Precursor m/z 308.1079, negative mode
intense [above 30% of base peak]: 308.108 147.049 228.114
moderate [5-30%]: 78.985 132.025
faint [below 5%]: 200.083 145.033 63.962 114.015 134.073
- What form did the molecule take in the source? [M-H]-
- Which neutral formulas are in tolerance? C22H15NO (-0.6 ppm), C14H19N3O3S (+1.5 ppm), C14H19F4NS (-7.3 ppm); 38 CHNOPSFCl formulas within 10 ppm
- What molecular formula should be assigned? C14H19N3O3S
- Identify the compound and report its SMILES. CS(=O)(=O)C1(C(=O)Nc2cnc(C3CC3)nc2)CCCC1
- Which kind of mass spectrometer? Bruker timsTOF Pro 2
- Collision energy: stepped 20/40/60 eV
- CCS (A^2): 174.4
